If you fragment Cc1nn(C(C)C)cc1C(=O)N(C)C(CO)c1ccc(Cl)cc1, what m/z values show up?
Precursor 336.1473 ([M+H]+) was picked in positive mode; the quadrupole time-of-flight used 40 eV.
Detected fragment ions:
109.0404 / 100% C5H5N2O+, 137.0160 / 37% C8H6Cl+, 151.0873 / 36% C8H11N2O+, 83.0606 / 32% C4H7N2+, 140.0827 / 26% C6H10N3O+, 91.0549 / 22% C7H7+, 155.0265 / 18% C8H8ClO+, 182.1297 / 18% C9H16N3O+
